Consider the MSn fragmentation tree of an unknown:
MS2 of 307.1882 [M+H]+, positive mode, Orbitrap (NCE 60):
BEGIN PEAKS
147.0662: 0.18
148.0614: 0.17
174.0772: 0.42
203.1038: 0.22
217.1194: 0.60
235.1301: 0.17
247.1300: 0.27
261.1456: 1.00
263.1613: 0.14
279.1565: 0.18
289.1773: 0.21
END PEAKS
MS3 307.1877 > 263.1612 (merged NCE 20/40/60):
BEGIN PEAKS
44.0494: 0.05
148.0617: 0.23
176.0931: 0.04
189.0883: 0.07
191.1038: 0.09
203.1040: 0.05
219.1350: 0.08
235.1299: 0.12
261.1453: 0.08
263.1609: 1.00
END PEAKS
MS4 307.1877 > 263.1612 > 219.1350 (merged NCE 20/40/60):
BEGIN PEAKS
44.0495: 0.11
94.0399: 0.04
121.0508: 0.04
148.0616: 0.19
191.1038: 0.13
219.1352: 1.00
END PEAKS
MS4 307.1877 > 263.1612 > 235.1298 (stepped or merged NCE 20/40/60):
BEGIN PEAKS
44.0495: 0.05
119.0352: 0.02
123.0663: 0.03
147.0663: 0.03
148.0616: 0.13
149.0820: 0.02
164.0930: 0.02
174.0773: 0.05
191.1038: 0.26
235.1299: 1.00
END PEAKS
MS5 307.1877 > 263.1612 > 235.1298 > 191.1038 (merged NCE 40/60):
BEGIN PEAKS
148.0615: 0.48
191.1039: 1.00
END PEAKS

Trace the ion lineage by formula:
C14H23N6O2+ -(C2H4O)-> C12H19N6O+ -(C2H4O)-> C10H15N6+
C14H23N6O2+ -(C2H4O)-> C12H19N6O+ -(C2H4)-> C10H15N6O+ -(C2H4O)-> C8H11N6+
1. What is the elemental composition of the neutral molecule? C14H22N6O2
2. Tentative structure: CCN(CCO)c1nc(N2CCOCC2)c2cnn(C)c2n1
